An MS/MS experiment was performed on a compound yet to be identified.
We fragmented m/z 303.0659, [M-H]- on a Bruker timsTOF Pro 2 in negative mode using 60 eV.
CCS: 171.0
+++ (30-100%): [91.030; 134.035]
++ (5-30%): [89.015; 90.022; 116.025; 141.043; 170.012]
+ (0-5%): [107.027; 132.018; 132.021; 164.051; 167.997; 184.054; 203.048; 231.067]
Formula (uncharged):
C14H13ClN4O2
So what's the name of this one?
6-{[(3-carbamoylphenyl)methyl]amino}-5-chloropyridine-3-carboxamide
Translate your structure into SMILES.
NC(=O)c1cccc(CNc2ncc(C(N)=O)cc2Cl)c1
